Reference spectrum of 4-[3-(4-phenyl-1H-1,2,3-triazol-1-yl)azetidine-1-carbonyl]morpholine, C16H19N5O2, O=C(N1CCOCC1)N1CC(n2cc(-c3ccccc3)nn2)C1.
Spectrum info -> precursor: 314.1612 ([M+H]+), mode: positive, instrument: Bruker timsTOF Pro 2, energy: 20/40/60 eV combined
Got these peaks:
114.055 100 C5H8NO2+
169.098 49 C8H13N2O2+
70.029 27 C3H4NO+
127.087 21 C6H11N2O+
314.161 18 C16H20N5O2+
86.060 12 C4H8NO+
227.093 5 C12H11N4O+
113.072 3 C5H9N2O+
156.081 2
Collision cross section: 178.8
